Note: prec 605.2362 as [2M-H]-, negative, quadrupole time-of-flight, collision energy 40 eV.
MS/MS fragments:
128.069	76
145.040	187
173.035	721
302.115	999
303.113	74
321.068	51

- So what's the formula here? C15H17N3O4
- Identify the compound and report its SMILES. O=C(O)C1CCCCN1C(=O)Cn1c(=O)[nH]c2ccccc21
